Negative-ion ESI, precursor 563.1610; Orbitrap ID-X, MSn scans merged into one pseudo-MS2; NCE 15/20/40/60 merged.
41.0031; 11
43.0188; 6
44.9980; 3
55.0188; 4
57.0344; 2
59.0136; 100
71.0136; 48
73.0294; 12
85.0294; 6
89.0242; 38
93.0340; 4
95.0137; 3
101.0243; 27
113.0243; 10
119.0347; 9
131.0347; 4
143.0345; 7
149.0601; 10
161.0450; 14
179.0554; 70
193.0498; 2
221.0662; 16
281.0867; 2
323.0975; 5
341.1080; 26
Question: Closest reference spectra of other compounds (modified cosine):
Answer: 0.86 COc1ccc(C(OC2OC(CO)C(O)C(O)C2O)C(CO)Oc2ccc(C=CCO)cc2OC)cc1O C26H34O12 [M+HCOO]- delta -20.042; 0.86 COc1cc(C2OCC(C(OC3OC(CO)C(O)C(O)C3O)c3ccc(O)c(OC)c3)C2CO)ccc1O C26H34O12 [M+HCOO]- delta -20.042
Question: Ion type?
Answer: [M+HCOO]-
Question: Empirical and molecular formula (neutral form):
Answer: C22H30O14
Question: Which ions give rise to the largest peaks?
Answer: 179.0554 C6H11O6-; 71.0136 C3H3O2-; 59.0136 C2H3O2-
Question: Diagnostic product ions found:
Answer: 113.0243 = hexuronic-acid or hexose ring fragment; 59.0136 = acetate or sugar cross-ring ion
Question: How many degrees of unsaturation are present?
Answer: 8
Question: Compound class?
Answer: Organic oxygen compounds / Organooxygen compounds
Question: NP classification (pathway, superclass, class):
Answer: Terpenoids > Monoterpenoids
Question: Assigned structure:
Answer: C=CC1C2=CCOC(=O)C2=COC1OC1OC(COC2OC(CO)C(O)C(O)C2O)C(O)C(O)C1O
Question: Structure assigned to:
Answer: 6'-O-beta-D-Glucosylgentiopicroside
Question: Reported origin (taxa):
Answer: Gentiana straminea, Gentiana macrophylla, among others
